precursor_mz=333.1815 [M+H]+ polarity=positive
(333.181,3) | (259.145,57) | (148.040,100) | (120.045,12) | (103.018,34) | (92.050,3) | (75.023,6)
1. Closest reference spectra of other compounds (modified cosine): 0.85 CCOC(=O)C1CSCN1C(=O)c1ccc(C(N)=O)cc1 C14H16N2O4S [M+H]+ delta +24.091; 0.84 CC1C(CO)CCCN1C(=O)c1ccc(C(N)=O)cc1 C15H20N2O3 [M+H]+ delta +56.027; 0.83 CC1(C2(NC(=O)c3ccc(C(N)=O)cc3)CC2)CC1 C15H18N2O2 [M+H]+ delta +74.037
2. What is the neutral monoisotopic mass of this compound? 332.1736
3. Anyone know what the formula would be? C18H24N2O4
4. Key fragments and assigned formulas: 259.145 C15H19N2O2+, 148.040 C8H6NO2+, 103.018 C7H3O+
5. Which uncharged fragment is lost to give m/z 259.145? C3H6O2
6. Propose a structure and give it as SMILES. C(=O)(c1ccc(C(N)=O)cc1)N1CCCC1(CCC)C(=O)OCC
7. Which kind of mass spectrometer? Bruker timsTOF Pro 2
8. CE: stepped 20/40/60 eV
9. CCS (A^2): 182.4
